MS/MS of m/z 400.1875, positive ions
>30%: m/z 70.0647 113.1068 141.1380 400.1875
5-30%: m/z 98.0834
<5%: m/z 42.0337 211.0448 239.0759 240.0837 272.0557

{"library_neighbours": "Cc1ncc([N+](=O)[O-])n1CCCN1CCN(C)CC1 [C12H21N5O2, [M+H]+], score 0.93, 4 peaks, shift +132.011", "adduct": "[M+H]+", "formula": "C22H29N3S2", "class": "Benzothiazines / Phenothiazines", "smiles": "CCSc1ccc2c(c1)N(CCCN1CCN(C)CC1)c1ccccc1S2", "name": "thiethylperazine", "instrument": "Orbitrap ID-X", "collision_energy": "merged NCE 20/30/60"}
